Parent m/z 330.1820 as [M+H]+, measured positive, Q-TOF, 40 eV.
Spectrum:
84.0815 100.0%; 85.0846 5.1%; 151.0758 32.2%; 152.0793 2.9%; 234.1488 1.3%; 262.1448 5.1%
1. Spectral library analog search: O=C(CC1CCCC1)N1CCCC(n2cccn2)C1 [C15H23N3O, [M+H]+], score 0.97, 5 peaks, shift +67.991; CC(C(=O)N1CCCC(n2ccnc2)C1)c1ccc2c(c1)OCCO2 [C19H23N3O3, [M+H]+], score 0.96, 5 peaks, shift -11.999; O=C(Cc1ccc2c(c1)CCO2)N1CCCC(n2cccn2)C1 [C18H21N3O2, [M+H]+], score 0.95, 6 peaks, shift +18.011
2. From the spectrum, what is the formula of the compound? C18H23N3O3
3. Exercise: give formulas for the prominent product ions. 262.1448 C15H20NO3+; 151.0758 C9H11O2+; 84.0815 C5H10N+
4. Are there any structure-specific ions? 84.0815 = tetrahydropyridinium (piperidine type)
5. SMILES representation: COc1ccc(CC(=O)N2CCCC(n3ccnc3)C2)cc1OC
